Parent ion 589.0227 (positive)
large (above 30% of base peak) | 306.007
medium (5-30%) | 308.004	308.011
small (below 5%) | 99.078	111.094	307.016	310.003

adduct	[2M+Na]+
formula	C11H10ClN3O2S
instrument	Bruker timsTOF Pro 2
collision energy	20/40/60 eV combined
ccs	238.9
